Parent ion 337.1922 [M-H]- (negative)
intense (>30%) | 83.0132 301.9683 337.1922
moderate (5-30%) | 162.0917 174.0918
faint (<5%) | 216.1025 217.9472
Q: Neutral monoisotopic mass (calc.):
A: 338.1994
Q: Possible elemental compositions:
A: C21H26N2O2 (+0.1 ppm), C15H32Cl2N4 (-2.7 ppm), C16H26F4N2O (+4.0 ppm); 14 CHNOPSFCl formulas within 5 ppm
Q: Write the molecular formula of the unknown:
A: C21H26N2O2
Q: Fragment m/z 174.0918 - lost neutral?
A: C10H13NO
Q: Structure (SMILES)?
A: CC(NC(=O)CCCC(=O)NC(C)c1ccccc1)c1ccccc1
Q: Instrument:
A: Orbitrap ID-X
Q: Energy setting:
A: NCE 20%
